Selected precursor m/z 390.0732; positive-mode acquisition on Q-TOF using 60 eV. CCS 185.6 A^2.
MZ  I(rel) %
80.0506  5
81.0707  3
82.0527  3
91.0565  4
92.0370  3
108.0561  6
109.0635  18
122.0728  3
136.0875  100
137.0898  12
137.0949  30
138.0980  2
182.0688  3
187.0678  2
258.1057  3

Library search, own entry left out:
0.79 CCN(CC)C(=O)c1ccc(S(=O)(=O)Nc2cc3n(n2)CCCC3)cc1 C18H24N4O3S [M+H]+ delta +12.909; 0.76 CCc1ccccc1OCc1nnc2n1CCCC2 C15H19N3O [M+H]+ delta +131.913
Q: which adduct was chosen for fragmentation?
[M+H]+
What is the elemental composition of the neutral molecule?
C15H14F3N3O4S
Any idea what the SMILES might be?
O=C(O)c1ccc(S(=O)(=O)Nc2cc3n(n2)CCCC3)cc1C(F)(F)F
